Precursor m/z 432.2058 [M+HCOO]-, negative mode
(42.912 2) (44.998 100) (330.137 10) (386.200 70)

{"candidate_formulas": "C20H26FN5O2 (+1.4 ppm), C18H31FN3O3P (-2.9 ppm), C19H31ClFN3O2 (-3.3 ppm); 28 CHNOPSFCl formulas within 5 ppm", "formula": "C20H26FN5O2", "fragments": "386.200 C20H25FN5O2-, 330.137 C16H17FN5O2-", "neutral_losses": "CH2O2 (formic acid from the adduct) to 386.200", "smiles": "C1(C)(C)CC(NC(=O)N2CCC(Cn3ccnn3)CC2)c2ccc(F)cc2O1", "instrument": "Orbitrap ID-X", "collision_energy": "NCE 20%"}
